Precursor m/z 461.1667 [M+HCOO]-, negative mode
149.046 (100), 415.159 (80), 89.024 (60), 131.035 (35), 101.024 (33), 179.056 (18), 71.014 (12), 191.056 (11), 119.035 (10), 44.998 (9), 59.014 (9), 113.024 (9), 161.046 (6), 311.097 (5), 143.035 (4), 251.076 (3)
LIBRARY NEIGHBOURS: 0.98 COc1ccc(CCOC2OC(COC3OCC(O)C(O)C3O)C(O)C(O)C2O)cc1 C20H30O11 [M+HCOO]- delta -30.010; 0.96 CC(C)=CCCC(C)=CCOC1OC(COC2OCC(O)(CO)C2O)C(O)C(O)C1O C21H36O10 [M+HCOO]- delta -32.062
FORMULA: C19H28O10
FRAGMENTS: 415.159 C19H27O10-, 149.046 C5H9O5-, 89.024 C3H5O3-
NEUTRAL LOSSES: CH2O2 (formic acid from the adduct) to 415.159
GROUPS: alcohol; glycoside; benzene ring
SMILES: OCC1OC(OCCc2ccccc2)C(OC2OCC(O)C(O)C2O)C(O)C1O
INSTRUMENT: Orbitrap ID-X
COLLISION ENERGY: 20% (normalized)
